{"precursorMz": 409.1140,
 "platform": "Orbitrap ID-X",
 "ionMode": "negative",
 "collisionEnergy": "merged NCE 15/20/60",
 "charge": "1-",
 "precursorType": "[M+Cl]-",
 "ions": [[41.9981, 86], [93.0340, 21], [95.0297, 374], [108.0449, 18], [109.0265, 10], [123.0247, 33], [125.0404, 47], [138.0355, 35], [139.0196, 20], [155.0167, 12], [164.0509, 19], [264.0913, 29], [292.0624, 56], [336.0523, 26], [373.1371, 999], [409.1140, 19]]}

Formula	C20H20F2N2O3
Precursor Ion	C20H20ClF2N2O3-
Diagnostic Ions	41.9981 = cyanate
Smiles	O=C(NOCc1ccc(F)cc1)C1CCCN(C(=O)c2ccc(F)cc2)C1
